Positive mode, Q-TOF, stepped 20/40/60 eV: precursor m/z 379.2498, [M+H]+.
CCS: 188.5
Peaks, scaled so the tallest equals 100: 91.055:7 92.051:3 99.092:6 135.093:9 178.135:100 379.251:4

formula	C23H30N4O
fragments	178.135 C10H16N3+; 135.093 C8H11N2+; 91.055 C7H7+
diagnostic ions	91.055 = benzyl/tropylium
groups	tertiary amine, urea, benzene ring, pyridine, piperazine
smiles	O=C(NC(CC1CCC1)c1ccccc1)N1CCN(Cc2ccccn2)CC1
